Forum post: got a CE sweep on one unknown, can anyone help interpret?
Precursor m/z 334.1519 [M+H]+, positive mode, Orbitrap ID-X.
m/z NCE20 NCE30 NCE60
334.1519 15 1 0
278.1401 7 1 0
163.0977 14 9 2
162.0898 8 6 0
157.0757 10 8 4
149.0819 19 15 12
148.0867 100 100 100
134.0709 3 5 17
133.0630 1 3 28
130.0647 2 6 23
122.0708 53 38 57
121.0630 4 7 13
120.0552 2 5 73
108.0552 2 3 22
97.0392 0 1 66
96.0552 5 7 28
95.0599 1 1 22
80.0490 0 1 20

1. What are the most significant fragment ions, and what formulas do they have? 163.0977 C8H11N4+, 149.0819 C7H9N4+, 148.0867 C8H10N3+, 134.0709 C7H8N3+, 133.0630 C7H7N3+, 122.0708 C6H8N3+, 121.0630 C6H7N3+, 120.0552 C6H6N3+
2. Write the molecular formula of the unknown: C16H15N9
3. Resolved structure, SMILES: C1CN(c2ncccn2)CCN1c1nn2nnnc2c2ccccc12
4. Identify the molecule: 2-(4-{[1,2,3,4]TETRAZOLO[5,1-A]PHTHALAZIN-6-YL}PIPERAZIN-1-YL)PYRIMIDINE
